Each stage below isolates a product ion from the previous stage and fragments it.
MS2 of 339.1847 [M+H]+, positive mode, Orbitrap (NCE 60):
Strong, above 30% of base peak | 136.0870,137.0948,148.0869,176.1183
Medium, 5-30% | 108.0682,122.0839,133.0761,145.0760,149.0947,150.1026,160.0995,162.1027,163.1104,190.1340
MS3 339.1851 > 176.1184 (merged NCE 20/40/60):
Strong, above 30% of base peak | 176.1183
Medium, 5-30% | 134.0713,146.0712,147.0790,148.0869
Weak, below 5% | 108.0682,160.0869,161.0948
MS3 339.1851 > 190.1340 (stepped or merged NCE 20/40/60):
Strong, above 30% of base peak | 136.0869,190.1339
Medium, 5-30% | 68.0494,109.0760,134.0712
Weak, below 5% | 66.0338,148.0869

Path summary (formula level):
C16H27N4O2S+ -(C6H13NO2S)-> C10H14N3+
C16H27N4O2S+ -(C5H11NO2S)-> C11H16N3+
FORMULA: C16H26N4O2S
SMILES: Cc1ncnc(N2CCC(S(=O)(=O)N3CCCCC3)CC2)c1C
